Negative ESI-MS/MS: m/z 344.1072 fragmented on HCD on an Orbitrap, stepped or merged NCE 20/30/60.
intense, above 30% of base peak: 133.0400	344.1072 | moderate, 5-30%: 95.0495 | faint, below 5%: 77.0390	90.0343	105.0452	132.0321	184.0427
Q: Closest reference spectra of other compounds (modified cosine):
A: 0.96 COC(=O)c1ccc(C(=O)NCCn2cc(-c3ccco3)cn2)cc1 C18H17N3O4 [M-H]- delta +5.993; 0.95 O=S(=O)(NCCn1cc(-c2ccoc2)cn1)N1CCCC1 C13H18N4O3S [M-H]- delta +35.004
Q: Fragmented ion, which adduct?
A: [M-H]-
Q: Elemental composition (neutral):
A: C17H19N3O3S
Q: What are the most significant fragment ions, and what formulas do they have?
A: 133.0400 C7H5N2O-; 132.0321 C7H4N2O-
Q: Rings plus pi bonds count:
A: 10
Q: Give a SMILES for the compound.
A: Cc1ccc(S(=O)(=O)NCCn2cc(-c3ccco3)cn2)cc1C
